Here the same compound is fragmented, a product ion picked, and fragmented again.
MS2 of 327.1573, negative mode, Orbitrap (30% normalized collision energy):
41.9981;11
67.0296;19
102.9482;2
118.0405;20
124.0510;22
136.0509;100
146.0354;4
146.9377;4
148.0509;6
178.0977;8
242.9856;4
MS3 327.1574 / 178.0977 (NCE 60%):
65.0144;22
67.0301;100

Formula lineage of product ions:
C16H19N6O2-, minus C7H7N3O gives C9H12N3O-
adduct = [M-H]-
formula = C16H20N6O2
smiles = N1(c2ccncc2C(N)=O)CCCC(n2ccc(C(=O)NC)n2)C1
